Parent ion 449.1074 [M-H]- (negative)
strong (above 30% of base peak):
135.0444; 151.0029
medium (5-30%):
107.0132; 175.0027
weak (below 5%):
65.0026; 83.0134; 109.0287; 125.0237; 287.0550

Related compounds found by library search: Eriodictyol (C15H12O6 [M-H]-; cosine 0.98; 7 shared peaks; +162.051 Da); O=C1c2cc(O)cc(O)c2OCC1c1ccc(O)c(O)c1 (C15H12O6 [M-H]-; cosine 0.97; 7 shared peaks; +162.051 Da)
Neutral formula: C21H22O11
Precursor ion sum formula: C21H21O11-
Can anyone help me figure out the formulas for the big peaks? 175.0027 C9H3O4-; 151.0029 C7H3O4-; 135.0444 C8H7O2-; 125.0237 C6H5O3-; 109.0287 C6H5O2-; 107.0132 C6H3O2-; 65.0026 C4HO-
Chemotaxonomic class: Flavonoid glycosides
Canonical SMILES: O=C1CC(c2ccc(O)c(O)c2)Oc2cc(OC3OC(CO)C(O)C(O)C3O)cc(O)c21
Compound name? Eriodictyol-7-O-glucoside
Natural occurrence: Viscum coloratum, Viscum articulatum, among others
Instrument: Orbitrap ID-X
Energy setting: NCE 60%
